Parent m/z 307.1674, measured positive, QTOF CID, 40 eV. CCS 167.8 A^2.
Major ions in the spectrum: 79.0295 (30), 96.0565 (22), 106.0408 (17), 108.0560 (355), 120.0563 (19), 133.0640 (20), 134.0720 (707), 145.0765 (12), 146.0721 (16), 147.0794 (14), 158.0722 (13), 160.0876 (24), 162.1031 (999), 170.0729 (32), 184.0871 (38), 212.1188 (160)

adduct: [M+H]+
formula: C17H18N6
name: N-[1-(pyrimidin-2-yl)piperidin-3-yl]quinoxalin-2-amine
smiles: c1ccnc(N2CCCC(Nc3cnc4ccccc4n3)C2)n1
